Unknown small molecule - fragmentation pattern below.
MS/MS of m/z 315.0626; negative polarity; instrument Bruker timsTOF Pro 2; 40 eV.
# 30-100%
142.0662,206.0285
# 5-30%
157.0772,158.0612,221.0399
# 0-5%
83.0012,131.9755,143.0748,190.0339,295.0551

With [M-H]- as the ion type, we get M = 315.0626 + 1.0073 = 316.0699.
74 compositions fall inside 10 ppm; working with C13H14F2N2O3S (+1.8 ppm; RDBE 7).
Product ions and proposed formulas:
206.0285 C10H8NO2S-, loss of C3H5F2NO
142.0662 C10H8N-, loss of C3H5F2NO3S
Substructures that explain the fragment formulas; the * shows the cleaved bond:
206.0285 *S(=O)(=O)c1ccc(C)c2ncccc12
142.0662 *c1ccc(C)c2ncccc12
Output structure c12cccnc1c(C)ccc2S(=O)(=O)NCC(F)(F)CO, formula C13H14F2N2O3S.
